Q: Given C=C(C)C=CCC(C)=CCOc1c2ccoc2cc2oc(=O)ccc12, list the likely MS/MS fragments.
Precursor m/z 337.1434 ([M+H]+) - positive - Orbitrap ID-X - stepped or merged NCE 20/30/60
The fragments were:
        mass/charge  relative abundance          Annotation
===========================================================
            67.0538                 105               C5H7+
            79.0537                  47               C6H7+
            91.0538                 129               C7H7+
            93.0695                 119               C7H9+
           107.0851                  93              C8H11+
           109.1008                 238              C8H13+
           121.0643                  56
           131.0488                 125
           135.1165                  44             C10H15+
           147.0437                 347
           159.0438                  97            C10H7O2+
           163.0387                  75
           187.1117                 287
           203.0338                 999            C11H7O4+
           203.0698                  81
           337.1436                  82           C21H21O4+
